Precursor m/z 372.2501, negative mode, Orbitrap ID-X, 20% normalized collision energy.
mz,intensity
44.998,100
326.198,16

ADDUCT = [M+HCOO]-
NEUTRAL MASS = 327.2522
FORMULA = C17H33N3O3
GROUPS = amide; alcohol; tertiary amine; piperidine; morpholine
SMILES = CC(C)N1CCC(C(=O)NCC(C)(O)CN2CCOCC2)CC1
